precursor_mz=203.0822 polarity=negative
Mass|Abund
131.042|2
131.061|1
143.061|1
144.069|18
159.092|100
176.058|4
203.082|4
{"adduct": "[M-H]-", "formula": "C11H12N2O2", "fragments": "176.058 C9H8N2O2-, 159.092 C10H11N2-, 144.069 C9H8N2-", "smiles": "CCc1nc2ccccc2n1CC(=O)O", "instrument": "Orbitrap ID-X", "collision_energy": "NCE 20"}
